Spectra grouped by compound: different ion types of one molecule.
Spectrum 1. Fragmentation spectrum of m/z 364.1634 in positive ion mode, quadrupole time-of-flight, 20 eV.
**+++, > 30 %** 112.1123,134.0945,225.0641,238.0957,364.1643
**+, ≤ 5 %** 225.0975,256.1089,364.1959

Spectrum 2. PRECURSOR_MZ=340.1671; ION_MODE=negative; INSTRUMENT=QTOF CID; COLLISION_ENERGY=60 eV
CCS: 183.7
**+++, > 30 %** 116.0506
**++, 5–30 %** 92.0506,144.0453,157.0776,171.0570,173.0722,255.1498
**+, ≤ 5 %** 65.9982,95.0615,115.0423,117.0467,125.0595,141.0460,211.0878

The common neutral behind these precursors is 341.1742 from 364.1634 as [M+Na]+; 341.1744 from 340.1671 as [M-H]-.
Formula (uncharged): C19H23N3O3
Which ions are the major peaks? from the [M-H]- precursor, 173.0722 C10H9N2O-, 171.0570 C10H7N2O-, 157.0776 C10H9N2-, 141.0460 C9H5N2-, 92.0506 C6H6N-
Annotation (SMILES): Cc1nn(-c2ccccc2)cc1C(=O)N(C)C1(C(=O)O)CCCCC1
